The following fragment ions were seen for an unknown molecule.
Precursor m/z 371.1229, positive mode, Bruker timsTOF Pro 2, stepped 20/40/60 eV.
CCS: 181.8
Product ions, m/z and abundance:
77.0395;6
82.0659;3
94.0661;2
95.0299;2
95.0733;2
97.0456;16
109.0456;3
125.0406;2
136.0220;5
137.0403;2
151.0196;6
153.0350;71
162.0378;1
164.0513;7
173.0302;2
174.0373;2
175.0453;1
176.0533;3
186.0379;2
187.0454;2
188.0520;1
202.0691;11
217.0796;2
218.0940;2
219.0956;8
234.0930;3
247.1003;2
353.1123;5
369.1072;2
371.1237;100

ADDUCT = [M+H]+
FORMULA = C20H19FN2O2S
GROUPS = carboxylic acid, tertiary amine, benzene ring, piperidine, thiazole, aryl fluoride
SMILES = O=C(O)c1cc(F)ccc1CN1CCC(c2nc3ccccc3s2)CC1
